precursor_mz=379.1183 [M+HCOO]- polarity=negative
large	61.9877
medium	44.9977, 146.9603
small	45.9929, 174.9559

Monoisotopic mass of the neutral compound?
334.1197
Candidate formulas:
C16H19ClN4O2 (+1.3 ppm), C16H18F4O3 (+2.7 ppm), C22H19FS (+2.8 ppm), C14H24ClN2O3P (-3.6 ppm), C14H15F5N4 (-4.8 ppm); 38 CHNOPSFCl formulas within 5 ppm
Which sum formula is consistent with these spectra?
C16H19ClN4O2
Identify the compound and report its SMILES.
Cc1noc(C)c1C(=O)N1C2CCC1CC(n1cc(Cl)cn1)C2
Instrument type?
Orbitrap ID-X
CE:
NCE 60%
